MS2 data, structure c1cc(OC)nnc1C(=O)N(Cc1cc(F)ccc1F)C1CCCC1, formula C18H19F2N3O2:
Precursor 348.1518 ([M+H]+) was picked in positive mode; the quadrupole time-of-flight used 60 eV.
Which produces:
127.036 999
101.020 87
107.029 62
109.039 36
81.045 22
